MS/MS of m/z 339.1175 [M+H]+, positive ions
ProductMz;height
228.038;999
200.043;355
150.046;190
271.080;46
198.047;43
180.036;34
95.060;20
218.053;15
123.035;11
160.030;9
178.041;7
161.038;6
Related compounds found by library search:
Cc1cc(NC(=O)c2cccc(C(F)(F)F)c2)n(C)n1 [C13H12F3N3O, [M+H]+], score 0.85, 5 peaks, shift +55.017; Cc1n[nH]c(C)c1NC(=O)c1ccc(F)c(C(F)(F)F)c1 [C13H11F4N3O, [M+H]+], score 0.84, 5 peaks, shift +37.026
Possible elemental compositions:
C14H13F3N6O (-0.2 ppm), C10H18F4N2O6 (+0.4 ppm), C13H17F3N2O5 (+3.7 ppm), C19H18N2O2S (+3.9 ppm); 41 CHNOPSFCl formulas within 5 ppm
Formula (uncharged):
C14H13F3N6O
Ring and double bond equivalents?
10
Resolved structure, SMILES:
FC(F)(F)c1nn(C)c2ncc(C(=O)NCCn3cccn3)cc12
Which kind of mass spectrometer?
Orbitrap ID-X
Collision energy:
NCE 60
